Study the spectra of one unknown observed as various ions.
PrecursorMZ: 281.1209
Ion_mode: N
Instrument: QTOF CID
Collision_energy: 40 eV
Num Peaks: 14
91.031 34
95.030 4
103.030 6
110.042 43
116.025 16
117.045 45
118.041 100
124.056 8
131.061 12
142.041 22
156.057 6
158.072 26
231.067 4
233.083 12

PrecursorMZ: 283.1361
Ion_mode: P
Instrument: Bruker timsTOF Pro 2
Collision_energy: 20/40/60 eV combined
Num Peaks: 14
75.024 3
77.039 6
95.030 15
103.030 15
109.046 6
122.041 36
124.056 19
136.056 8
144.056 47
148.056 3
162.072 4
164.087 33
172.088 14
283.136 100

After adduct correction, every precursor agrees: 282.1282 from 281.1209 as [M-H]-; 282.1288 from 283.1361 as [M+H]+.
{"formula": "C16H15FN4", "fragments": "from the [M-H]- precursor, 158.072 C9H8N3-, 118.041 C6H4N3-, 117.045 C7H5N2-, 110.042 C6H5FN-, 91.031 C5H3N2-", "smiles": "N#Cc1ccc(NC2CCN(c3ccccc3F)C2)nc1"}
